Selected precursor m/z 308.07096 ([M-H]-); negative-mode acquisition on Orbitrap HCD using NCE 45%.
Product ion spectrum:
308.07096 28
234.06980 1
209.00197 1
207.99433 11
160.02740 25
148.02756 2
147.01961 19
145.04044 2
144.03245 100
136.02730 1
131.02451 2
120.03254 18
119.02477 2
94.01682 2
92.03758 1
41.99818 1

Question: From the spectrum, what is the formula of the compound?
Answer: C13H15N3O4S
Question: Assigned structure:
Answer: O=c1cnc2cc(S(=O)(=O)N3CCCC(O)C3)ccc2[nH]1
